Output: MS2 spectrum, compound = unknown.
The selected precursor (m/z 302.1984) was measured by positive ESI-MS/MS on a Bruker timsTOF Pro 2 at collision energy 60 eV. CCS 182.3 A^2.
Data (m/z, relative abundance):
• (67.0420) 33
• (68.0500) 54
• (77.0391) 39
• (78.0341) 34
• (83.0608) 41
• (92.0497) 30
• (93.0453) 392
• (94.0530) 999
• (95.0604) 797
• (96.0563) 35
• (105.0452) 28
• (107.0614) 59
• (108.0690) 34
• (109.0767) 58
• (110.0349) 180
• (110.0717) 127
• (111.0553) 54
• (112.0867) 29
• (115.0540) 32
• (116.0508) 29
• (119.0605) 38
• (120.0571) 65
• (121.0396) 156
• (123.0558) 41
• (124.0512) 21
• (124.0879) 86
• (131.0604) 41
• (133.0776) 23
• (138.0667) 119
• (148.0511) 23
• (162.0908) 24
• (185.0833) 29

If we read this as [M+H]+, the neutral should be 302.1984 - 1.0073 = 301.1911 Da.
Mass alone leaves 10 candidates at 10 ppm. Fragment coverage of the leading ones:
C13H24FN5O2 -0.9 ppm, 90%
C14H28N3O2P -2.6 ppm, 90%
C16H23N5O +2.9 ppm, 100%
C15H28ClN3O -3.2 ppm, 66%
C13H27N5OS -8.3 ppm, 87%
Fragment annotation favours C16H23N5O, with a +2.9 ppm error and RDBE of 8.
Subformula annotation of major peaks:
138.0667 C6H8N3O+, loss of C10H16N2
124.0879 C6H10N3+, loss of C10H14N2O
121.0396 C6H5N2O+, loss of C10H19N3
120.0571 C6H6N3+, loss of C10H18N2O
110.0717 C5H8N3+, loss of C11H16N2O
107.0614 C6H7N2+, loss of C10H17N3O
95.0604 C5H7N2+, loss of C11H17N3O
94.0530 C5H6N2+, loss of C11H18N3O
93.0453 C5H5N2+, loss of C11H19N3O
This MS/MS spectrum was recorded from CCc1c(NC(=O)c2ccnnc2C)cnn1CCC(C)C, which has the formula C16H23N5O.
